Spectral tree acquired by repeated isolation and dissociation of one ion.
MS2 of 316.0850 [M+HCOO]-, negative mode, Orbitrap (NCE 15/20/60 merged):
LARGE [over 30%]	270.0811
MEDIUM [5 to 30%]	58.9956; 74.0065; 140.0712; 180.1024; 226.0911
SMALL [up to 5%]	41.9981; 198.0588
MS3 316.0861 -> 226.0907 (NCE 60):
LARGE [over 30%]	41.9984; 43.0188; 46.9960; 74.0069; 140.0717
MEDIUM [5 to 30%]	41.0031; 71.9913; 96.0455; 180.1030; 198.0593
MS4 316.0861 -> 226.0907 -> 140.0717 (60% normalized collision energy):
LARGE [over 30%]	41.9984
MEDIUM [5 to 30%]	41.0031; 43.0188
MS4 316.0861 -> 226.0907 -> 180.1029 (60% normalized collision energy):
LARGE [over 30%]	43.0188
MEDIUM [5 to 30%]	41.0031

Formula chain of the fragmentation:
C13H18NO6S- -(C2H2O4)-> C11H16NO2S- -(C4H6S)-> C7H10NO2-
C13H18NO6S- -(C2H2O4)-> C11H16NO2S- -(CH2S)-> C10H14NO2-
MolecularFormula:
C12H17NO4S
Inferred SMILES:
OC(=O)C1CC(NC(=O)C2CC3CCC2O3)CS1
